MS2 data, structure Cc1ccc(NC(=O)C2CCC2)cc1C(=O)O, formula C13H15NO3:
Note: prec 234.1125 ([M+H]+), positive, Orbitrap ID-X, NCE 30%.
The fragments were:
High (30-100%): [216.1015]
Mid (5-30%): [55.0539	108.0803	160.0752	188.0701	188.1066]
Low (0-5%): [83.0487	105.0694	106.0647	134.0597]
